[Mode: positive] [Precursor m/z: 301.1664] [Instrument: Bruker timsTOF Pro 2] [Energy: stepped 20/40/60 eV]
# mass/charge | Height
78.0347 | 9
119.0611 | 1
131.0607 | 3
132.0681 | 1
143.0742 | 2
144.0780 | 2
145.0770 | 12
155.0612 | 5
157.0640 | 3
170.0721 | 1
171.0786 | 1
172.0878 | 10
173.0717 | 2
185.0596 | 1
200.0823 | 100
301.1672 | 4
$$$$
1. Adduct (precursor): [M+H]+
2. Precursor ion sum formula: C16H21N4O2+
3. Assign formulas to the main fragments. 200.0823 C11H10N3O+, 172.0878 C10H10N3+, 155.0612 C10H7N2+, 78.0347 C5H4N+
4. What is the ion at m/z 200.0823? C11H10N3O+
5. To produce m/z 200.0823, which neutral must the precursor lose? C5H11NO
6. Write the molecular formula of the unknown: C16H20N4O2
7. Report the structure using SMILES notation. CCc1c(C(=O)NCC2CCCO2)cnn1-c1ccccn1
